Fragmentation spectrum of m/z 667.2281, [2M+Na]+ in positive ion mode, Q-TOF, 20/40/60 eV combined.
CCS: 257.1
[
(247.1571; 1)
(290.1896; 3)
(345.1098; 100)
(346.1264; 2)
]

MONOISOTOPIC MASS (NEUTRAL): 322.1197
Neutral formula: C15H19ClN4O2
